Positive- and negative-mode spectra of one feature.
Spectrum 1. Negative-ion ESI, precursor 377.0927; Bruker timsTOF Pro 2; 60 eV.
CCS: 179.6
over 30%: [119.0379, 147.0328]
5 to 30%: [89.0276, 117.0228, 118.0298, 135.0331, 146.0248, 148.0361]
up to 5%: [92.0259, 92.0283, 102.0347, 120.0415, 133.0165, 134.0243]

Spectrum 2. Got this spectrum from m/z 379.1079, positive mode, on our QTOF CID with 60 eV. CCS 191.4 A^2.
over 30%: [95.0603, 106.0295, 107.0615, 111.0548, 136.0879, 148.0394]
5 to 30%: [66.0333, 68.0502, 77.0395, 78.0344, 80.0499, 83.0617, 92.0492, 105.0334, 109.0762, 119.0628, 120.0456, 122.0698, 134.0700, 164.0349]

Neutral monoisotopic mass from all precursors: 378.1000 from 377.0927 as [M-H]-, 378.1006 from 379.1079 as [M+H]+.
{"formula": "C16H18N4O5S", "fragments": "from the [M-H]- precursor, 146.0248 C8H4NO2-, 118.0298 C7H4NO-, 89.0276 C6H3N-", "smiles": "Cn1cc(C2CN(S(=O)(=O)c3ccc4c(c3)NC(=O)CO4)CCO2)cn1"}
